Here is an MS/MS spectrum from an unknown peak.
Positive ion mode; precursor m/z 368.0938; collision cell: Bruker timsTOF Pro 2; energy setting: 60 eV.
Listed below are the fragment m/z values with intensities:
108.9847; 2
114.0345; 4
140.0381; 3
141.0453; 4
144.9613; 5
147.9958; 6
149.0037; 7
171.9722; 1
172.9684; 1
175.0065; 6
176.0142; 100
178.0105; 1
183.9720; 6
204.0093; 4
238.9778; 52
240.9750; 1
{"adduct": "[M+H]+", "formula": "C17H19Cl2N3O2", "smiles": "CCOCC1CCN(C(=O)c2ccn(-c3ccc(Cl)c(Cl)c3)n2)C1"}
